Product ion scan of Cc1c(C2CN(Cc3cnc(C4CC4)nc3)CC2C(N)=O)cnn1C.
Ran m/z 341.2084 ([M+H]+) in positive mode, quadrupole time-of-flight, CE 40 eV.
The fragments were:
| Peak m/z | Int. % | label |
| --- | --- | --- |
| 79.055 | 6 |  |
| 106.066 | 35 | C7H8N+ |
| 109.077 | 7 | C6H9N2+ |
| 132.069 | 6 | C8H8N2+ |
| 133.077 | 100 | C8H9N2+ |
| 135.092 | 46 | C8H11N2+ |
| 162.104 | 13 | C9H12N3+ |
CCS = 189.9
